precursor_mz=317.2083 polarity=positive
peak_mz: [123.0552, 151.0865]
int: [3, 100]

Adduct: [M+H]+
Candidate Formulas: C16H24N6O (-0.4 ppm), C18H27F3O (-1.2 ppm), C11H24F4N6 (+3.7 ppm), C13H25FN6O2 (-4.0 ppm); 9 CHNOPSFCl formulas within 5 ppm
Formula: C16H24N6O
Groups: amide; piperidine; pyrazole
Smiles: CCn1nc(C)c(C(=O)N2CCCC(Cn3ccnn3)C2)c1C
Name: 1-(1-ethyl-3,5-dimethyl-1H-pyrazole-4-carbonyl)-3-[(1H-1,2,3-triazol-1-yl)methyl]piperidine
Instrument: Orbitrap ID-X
Collision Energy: NCE 30
